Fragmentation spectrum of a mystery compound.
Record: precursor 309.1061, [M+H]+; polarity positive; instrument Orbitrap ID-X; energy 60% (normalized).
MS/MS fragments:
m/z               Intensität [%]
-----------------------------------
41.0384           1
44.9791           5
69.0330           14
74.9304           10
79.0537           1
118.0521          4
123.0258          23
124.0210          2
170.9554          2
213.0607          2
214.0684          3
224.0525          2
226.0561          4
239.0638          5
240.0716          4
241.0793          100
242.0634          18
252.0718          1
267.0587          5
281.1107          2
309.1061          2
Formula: C18H16N2OS
Smiles: Cc1ccc2sc(-c3ccc(NC(=O)C4CC4)cc3)nc2c1
